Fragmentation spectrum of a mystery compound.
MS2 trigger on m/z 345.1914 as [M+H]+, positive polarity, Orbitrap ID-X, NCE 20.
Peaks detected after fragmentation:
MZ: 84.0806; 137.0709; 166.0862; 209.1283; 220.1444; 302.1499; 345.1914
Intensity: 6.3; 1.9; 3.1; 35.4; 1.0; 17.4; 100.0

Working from [M+H]+: M = 345.1914 - 1.0073 = 344.1841 Da.
5 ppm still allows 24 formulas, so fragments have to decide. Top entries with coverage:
C13H25ClN8O +0.4 ppm, 100%
C12H25N8O2P +0.9 ppm, 100%
C18H24N4O3 -2.1 ppm, 100%
C11H24N10OS -4.1 ppm, 98%
Equal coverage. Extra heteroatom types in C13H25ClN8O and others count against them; C18H24N4O3 stands (-2.1 ppm, RDBE 9).
Annotated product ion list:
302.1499 C16H20N3O3+, loss of C2H5N
209.1283 C11H17N2O2+, loss of C7H8N2O
166.0862 C9H12NO2+, loss of C9H13N3O
84.0806 C5H10N+, loss of C13H15N3O3
The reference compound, CN1CC(C(=O)N2CCC(COc3ccc(C4CC4)nn3)C2)CC1=O, has the formula C18H24N4O3.
